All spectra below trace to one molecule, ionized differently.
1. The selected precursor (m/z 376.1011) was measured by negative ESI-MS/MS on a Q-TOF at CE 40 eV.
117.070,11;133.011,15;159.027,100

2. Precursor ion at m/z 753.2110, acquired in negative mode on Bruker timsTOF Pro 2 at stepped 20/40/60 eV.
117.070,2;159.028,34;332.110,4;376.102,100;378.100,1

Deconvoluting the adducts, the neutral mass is 377.1084 from 376.1011 as [M-H]-, 377.1091 from 753.2110 as [2M-H]-.
What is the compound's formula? C22H19NO3S. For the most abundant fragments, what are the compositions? from the [M-H]- precursor, 159.027 C10H7S-; 117.070 C9H9-. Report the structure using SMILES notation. O=C(O)C1CN(C(=O)c2sccc2-c2ccccc2)CC1c1ccccc1.
